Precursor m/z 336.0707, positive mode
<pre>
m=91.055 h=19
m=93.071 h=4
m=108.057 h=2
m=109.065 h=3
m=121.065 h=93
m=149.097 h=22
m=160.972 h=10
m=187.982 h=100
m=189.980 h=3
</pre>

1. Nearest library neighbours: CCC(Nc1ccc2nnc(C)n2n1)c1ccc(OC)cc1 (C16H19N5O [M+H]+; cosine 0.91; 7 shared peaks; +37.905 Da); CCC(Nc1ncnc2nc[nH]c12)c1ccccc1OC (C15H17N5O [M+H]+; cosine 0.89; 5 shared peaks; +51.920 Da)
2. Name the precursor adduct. [M+H]+
3. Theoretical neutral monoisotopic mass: 335.0633
4. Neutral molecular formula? C15H18BrN3O
5. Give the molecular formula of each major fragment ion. 187.982 C5H7BrN3+; 149.097 C10H13O+; 121.065 C8H9O+
6. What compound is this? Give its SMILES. CCC(c1ccccc1OC)N(C)c1ncncc1Br
7. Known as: 5-bromo-N-[1-(2-methoxyphenyl)propyl]-N-methylpyrimidin-4-amine
8. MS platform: Bruker timsTOF Pro 2
9. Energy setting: 40 eV
10. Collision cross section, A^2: 165.5
